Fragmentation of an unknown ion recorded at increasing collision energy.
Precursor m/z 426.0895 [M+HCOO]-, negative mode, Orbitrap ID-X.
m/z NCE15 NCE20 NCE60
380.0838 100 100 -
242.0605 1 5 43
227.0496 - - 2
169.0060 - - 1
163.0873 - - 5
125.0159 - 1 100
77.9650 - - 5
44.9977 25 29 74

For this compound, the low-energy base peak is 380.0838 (C17H19ClN3O3S-) and the high-energy base peak is 125.0159 (C7H6Cl-).
fragments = 380.0838 C17H19ClN3O3S-; 242.0605 C9H12N3O3S-; 125.0159 C7H6Cl-
formula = C17H20ClN3O3S
smiles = CN1CCCn2cc(S(=O)(=O)NCCc3ccc(Cl)cc3)cc2C1=O
name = N-[2-(4-CHLOROPHENYL)ETHYL]-2-METHYL-1-OXO-1H,2H,3H,4H,5H-PYRROLO[1,2-A][1,4]DIAZEPINE-8-SULFONAMIDE
